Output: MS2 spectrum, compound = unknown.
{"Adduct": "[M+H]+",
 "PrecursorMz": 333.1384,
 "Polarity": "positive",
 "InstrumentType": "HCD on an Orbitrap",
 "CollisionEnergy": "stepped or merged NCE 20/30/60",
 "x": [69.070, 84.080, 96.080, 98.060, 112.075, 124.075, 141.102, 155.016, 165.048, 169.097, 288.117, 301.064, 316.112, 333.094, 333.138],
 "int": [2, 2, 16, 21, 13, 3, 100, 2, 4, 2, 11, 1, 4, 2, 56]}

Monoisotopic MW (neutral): 332.1307
For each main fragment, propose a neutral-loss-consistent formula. 141.102 C7H13N2O+; 98.060 C5H8NO+; 96.080 C6H10N+
What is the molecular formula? C16H20N4O2S
Structural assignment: Cc1ccc2nc(NC(=O)CN3CCC(C(N)=O)CC3)sc2c1
